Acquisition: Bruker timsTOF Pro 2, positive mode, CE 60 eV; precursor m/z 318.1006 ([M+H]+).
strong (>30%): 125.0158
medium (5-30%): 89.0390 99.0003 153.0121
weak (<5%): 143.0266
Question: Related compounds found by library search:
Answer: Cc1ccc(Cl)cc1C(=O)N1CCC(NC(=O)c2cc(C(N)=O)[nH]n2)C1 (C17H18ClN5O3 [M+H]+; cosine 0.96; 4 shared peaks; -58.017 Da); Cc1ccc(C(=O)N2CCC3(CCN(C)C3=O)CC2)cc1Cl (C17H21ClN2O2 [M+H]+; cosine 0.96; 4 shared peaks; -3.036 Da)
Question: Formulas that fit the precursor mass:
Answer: C16H16ClN3O2 (+0.7 ppm), C10H21Cl2N3O4 (+7.6 ppm), C12H22Cl2FNO3 (-8.7 ppm), C19H12FN3O (-9.8 ppm); 56 CHNOPSFCl formulas within 10 ppm
Question: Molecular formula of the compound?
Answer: C16H16ClN3O2
Question: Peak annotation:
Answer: 153.0121 C8H6ClO+; 125.0158 C7H6Cl+; 89.0390 C7H5+
Question: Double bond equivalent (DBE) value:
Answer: 10
Question: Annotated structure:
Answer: Cc1ccc(C(=O)NCc2cc(=O)[nH]c(C3CC3)n2)cc1Cl
Question: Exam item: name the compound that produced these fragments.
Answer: 3-chloro-N-[(2-cyclopropyl-6-oxo-1,6-dihydropyrimidin-4-yl)methyl]-4-methylbenzamide
